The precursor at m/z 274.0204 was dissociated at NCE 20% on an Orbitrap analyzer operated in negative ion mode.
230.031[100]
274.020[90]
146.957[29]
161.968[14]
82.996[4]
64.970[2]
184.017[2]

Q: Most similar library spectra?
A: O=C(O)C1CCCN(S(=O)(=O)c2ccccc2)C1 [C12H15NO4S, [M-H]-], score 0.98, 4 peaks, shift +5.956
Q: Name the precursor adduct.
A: [M-H]-
Q: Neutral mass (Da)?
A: 275.0286
Q: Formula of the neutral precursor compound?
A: C10H13NO4S2
Q: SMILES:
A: C1(C(=O)O)CCN(S(=O)(=O)c2cccs2)CC1
